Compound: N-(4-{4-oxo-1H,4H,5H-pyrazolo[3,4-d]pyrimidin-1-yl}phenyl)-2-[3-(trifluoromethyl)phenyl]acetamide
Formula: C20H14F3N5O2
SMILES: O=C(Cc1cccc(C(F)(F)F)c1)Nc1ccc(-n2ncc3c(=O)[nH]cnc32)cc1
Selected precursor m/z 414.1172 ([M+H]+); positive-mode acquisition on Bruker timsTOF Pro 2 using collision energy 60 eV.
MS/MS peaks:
[109.045,15](C7H6F+) [119.030,11](C8H4F+) [146.072,29] [156.056,18] [159.042,100](C8H6F3+) [167.031,43] [172.075,17] [173.083,39] [174.070,17] [184.052,7] [200.070,15] [201.077,16].
